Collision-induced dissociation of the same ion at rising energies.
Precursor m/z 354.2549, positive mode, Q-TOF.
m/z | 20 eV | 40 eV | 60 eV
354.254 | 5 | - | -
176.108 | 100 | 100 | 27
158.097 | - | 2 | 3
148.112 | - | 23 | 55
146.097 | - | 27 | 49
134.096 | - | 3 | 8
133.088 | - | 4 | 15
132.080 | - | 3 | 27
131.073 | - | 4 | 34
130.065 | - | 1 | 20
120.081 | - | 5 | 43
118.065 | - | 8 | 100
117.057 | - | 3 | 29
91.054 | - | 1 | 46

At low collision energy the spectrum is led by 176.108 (C11H14NO+); at high energy, 118.065 (C8H8N+) takes over.
1. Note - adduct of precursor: [M+H]+
2. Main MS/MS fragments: 176.108 C11H14NO+; 148.112 C10H14N+; 146.097 C10H12N+; 133.088 C9H11N+; 132.080 C9H10N+; 131.073 C9H9N+; 130.065 C9H8N+; 120.081 C8H10N+
3. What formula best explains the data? C22H31N3O
4. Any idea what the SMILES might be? c1cccc(NC(CNCc2ccccc2N2CCOCC2)C(C)C)c1
